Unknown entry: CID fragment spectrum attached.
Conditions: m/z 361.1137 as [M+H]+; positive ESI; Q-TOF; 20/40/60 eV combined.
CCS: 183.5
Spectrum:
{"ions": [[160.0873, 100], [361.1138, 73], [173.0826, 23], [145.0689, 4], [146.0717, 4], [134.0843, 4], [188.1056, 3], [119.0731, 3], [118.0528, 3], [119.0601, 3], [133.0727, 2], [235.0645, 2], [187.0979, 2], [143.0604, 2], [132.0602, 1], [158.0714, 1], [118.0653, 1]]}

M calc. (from [M+H]+): 361.1137 - 1.0073 = 360.1064 Da
111 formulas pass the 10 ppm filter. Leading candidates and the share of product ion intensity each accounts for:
C14H18F2N4O3S -1.0 ppm, 100%
C17H17FN4O2S +2.2 ppm, 100%
C15H22FN2O3PS -2.4 ppm, 100%
C16H19ClF2N2O3 +3.3 ppm, 100%
C15H19F2N2O4P +3.8 ppm, 100%
Tie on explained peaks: C17H17FN4O2S vs C14H18F2N4O3S. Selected C17H17FN4O2S at +2.2 ppm, RDBE 11.
What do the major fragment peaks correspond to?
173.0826 C9H9N4+, loss of C8H9FO2S
160.0873 C9H10N3+, loss of C8H8FNO2S
146.0717 C8H8N3+, loss of C9H10FNO2S
Output: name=1-(4-fluorophenyl)-N-{1-[4-(1H-1,2,4-triazol-1-yl)phenyl]ethyl}methanesulfonamide; formula=C17H17FN4O2S; smiles=CC(NS(=O)(=O)Cc1ccc(F)cc1)c1ccc(-n2cncn2)cc1
